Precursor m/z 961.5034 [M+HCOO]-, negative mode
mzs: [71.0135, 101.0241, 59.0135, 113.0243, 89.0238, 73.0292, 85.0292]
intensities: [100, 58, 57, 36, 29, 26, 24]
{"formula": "C46H76O18", "precursor_ion": "C47H77O20-", "diagnostic_ions": "113.0243 = hexuronic-acid or hexose ring fragment, 59.0135 = acetate or sugar cross-ring ion", "class": "Steroids and steroid derivatives / Steroidal glycosides", "groups": "alcohol, glycoside, steroid-type tetracycle", "smiles": "CC(C)=C(C)CC(OC1OC(CO)C(O)C(O)C1O)C(C)C1CCC2C3CC=C4CC(OC5OC(COC6OC(CO)C(O)C(O)C6O)C(O)C(O)C5O)CC(O)C4(C)C3CCC12C", "name": "challenge-130", "instrument": "Orbitrap ID-X", "collision_energy": "NCE 60"}
